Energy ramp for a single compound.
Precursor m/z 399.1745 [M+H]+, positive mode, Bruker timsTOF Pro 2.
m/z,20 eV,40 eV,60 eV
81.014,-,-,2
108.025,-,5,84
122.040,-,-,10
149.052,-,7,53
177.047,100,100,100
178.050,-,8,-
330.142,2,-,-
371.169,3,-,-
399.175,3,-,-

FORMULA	C20H20F2N6O
SMILES	Cc1nnnn1-c1ccc(C(=O)N2CCCN(c3ccccc3F)CC2)c(F)c1
